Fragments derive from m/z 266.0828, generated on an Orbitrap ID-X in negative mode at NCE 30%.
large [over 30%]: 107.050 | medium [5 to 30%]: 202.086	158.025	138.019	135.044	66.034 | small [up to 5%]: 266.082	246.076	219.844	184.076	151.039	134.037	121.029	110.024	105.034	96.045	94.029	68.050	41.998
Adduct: [M-H]-
Formula: C13H14FNO4
Smiles: N1(C(=O)OCc2ccccc2)CC(F)CC1C(=O)O
